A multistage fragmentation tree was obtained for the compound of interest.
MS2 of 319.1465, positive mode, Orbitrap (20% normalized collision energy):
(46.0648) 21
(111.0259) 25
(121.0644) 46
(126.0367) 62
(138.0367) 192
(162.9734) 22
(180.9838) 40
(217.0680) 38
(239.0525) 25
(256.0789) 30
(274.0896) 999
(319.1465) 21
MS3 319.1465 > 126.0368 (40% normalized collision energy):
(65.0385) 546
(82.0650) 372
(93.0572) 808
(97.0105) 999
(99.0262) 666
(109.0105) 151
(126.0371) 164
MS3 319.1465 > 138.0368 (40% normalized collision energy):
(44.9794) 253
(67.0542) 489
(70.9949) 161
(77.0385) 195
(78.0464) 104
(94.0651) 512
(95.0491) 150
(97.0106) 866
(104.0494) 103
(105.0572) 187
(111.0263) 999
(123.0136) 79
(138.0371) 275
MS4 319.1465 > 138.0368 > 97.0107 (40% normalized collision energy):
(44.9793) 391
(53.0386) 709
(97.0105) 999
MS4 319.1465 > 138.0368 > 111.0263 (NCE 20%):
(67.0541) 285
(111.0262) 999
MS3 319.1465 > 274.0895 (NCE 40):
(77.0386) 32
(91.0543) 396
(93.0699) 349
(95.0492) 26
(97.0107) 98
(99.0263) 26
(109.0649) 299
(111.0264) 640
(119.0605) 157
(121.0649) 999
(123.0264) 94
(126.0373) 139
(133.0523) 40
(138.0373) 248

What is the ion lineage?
C17H23N2O2S+ -(C11H15NO2)-> C6H8NS+
C17H23N2O2S+ -(C10H15NO2)-> C7H8NS+ -(C2H3N)-> C5H5S+
C17H23N2O2S+ -(C10H15NO2)-> C7H8NS+ -(CHN)-> C6H7S+
C17H23N2O2S+ -(C2H7N)-> C15H16NO2S+
1. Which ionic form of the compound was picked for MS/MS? [M+H]+
2. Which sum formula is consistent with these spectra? C17H22N2O2S
3. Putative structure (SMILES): C(CNC(=O)COc1ccccc1C)(c1cccs1)N(C)C
